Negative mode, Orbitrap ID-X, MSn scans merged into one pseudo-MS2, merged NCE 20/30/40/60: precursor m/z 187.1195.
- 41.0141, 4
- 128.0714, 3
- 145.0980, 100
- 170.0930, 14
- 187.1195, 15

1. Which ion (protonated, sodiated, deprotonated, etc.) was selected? [M-H]-
2. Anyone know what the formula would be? C7H16N4O2
3. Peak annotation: 170.0930 C7H12N3O2-; 41.0141 CHN2-
4. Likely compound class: Organic acids and derivatives > Carboxylic acids and derivatives > Amino acids, peptides, and analogues
5. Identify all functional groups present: carboxylic acid, primary amine, guanidine
6. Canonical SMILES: NC(N)=NCCCCC(N)C(=O)O
7. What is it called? L-Homoarginine
8. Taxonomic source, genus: Lathyrus
